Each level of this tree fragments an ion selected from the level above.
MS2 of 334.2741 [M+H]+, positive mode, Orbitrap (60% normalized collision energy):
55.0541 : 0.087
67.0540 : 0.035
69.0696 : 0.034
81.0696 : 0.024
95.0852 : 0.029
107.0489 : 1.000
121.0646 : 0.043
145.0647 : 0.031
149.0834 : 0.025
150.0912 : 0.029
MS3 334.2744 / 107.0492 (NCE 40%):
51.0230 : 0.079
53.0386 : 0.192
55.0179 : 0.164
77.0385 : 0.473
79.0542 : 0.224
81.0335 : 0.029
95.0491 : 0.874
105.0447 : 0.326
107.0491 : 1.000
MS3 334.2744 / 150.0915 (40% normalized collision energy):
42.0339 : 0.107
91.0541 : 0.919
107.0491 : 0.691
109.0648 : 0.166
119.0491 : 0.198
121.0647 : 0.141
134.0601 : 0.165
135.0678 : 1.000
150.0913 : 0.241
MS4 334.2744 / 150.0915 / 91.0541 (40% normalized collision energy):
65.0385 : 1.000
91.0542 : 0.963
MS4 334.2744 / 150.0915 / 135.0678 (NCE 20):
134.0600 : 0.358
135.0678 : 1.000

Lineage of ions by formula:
C21H36NO2+, minus C14H29NO gives C7H7O+
C21H36NO2+, minus C12H24O gives C9H12NO+, minus C2H5NO gives C7H7+
C21H36NO2+, minus C12H24O gives C9H12NO+, minus CH3 gives C8H9NO+
Composition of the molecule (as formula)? C21H35NO2. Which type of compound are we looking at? Phenethylamines. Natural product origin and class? Alkaloids > Peptide alkaloids. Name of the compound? 4-[(E)-3-Hydroxy-8,10-dimethyl-2-(methylamino)dodec-6-enyl]phenol. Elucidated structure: CCC(C)CC(C)C=CCCC(O)C(Cc1ccc(O)cc1)NC. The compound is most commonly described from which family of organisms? Microascaceae.
